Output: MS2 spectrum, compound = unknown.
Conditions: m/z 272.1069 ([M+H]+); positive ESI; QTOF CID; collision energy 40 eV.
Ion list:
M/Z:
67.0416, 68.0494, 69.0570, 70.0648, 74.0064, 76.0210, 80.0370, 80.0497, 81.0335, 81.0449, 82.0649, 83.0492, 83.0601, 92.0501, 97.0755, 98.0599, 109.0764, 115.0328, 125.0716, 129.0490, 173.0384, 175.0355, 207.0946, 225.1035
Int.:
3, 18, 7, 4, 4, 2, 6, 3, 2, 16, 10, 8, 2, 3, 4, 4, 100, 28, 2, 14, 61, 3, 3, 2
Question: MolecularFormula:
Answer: C11H17N3O3S
Question: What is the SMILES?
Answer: CCn1cc(S(=O)(=O)NC2C3COCC32)nc1C
Question: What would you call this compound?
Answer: 1-ethyl-2-methyl-N-[(1R,5S,6R)-3-oxabicyclo[3.1.0]hexan-6-yl]-1H-imidazole-4-sulfonamide
